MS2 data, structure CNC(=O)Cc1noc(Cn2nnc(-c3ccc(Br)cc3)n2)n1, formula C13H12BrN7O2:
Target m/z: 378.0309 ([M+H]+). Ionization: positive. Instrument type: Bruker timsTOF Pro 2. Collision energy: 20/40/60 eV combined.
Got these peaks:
181.960 999
159.080 272
208.971 251
216.101 224
103.042 213
118.054 205
117.058 198
158.072 184
Collision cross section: 190.6
